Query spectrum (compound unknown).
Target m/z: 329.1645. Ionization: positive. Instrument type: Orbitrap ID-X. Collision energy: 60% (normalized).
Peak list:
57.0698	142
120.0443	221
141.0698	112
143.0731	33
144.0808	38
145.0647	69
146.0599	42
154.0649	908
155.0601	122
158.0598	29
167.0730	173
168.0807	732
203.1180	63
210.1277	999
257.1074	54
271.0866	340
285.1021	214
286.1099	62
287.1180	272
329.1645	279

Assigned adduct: [M+H]+. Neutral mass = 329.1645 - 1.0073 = 328.1572 Da.
Filtering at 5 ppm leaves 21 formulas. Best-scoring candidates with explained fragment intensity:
C22H20N2O -1.0 ppm, 100%
C9H19F3N8O2 -3.3 ppm, 76%
C19H21FN2O2 -4.5 ppm, 80%
The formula C22H20N2O best accounts for the observed fragments, at -1.0 ppm and RDBE 14.
Key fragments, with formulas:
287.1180 C19H15N2O+, loss of propene (C3H6)
286.1099 C19H14N2O+, loss of C3H7
285.1021 C19H13N2O+, loss of C3H8
271.0866 C18H11N2O+, loss of C4H10
257.1074 C18H13N2+, loss of C4H8O
203.1180 C12H15N2O+, loss of C10H6
155.0601 C10H7N2+, loss of C12H14O
57.0698 C4H9+, loss of C18H12N2O; butyl cation
Suggested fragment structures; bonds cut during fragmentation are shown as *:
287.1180 *Cc1nc2ccccc2c(=O)n1-c1cccc2ccccc12
286.1099 *Cc1nc2ccccc2c(=O)n1-c1cccc2ccccc12
285.1021 *Cc1nc2ccccc2c(=O)n1-c1cccc2ccccc12
271.0866 *c1nc2ccccc2c(=O)n1-c1cccc2ccccc12
Assigned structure c1(-n2c(CC(C)C)nc3ccccc3c2=O)cccc2ccccc12; molecular formula C22H20N2O.
